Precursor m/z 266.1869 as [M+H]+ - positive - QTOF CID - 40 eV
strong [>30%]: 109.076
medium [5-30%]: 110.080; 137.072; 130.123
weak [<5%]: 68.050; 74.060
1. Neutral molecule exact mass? 265.1790
2. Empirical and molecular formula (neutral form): C14H23N3O2
3. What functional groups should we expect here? amide; morpholine; pyrazole
4. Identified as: 2-(3,5-dimethyl-1H-pyrazol-4-yl)-1-[2-(propan-2-yl)morpholin-4-yl]ethan-1-one
5. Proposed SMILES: Cc1n[nH]c(C)c1CC(=O)N1CCOC(C(C)C)C1
